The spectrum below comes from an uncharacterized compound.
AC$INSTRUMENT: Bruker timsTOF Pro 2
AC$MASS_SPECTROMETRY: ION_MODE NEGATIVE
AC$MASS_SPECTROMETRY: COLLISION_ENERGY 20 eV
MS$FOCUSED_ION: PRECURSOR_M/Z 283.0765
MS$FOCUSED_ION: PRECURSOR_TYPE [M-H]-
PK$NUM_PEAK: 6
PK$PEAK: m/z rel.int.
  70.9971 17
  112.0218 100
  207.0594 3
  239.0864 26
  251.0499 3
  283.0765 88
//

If [M-H]- is correct, the neutral compound is 283.0765 + 1.0073 = 284.0838 Da.
A 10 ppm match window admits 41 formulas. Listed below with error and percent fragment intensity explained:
C10H10F2N6O2 +1.6 ppm, 100%
C7H11F3N6O3 -2.5 ppm, 100%
C12H16N2O4S +2.5 ppm, 100%
C10H21O5PS -3.4 ppm, 100%
Fragments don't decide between C12H16N2O4S and C10H10F2N6O2 here. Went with C12H16N2O4S (+2.5 ppm, RDBE 6).
Diagnostic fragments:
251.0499 C11H11N2O3S-, loss of methanol (CH4O)
239.0864 C11H15N2O2S-, loss of carbon dioxide (CO2)
112.0218 C5H6NS-, loss of C7H9NO4
Possible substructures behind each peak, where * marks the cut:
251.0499 *C1(C(=O)O)CCN(C(=O)c2sc(C)nc2C)C1
239.0864 *C1(OC)CCN(C(=O)c2sc(C)nc2C)C1
112.0218 *c1sc(C)nc1C
The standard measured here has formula C12H16N2O4S and structure O=C(O)C1(OC)CCN(C(=O)c2sc(C)nc2C)C1.
Configuration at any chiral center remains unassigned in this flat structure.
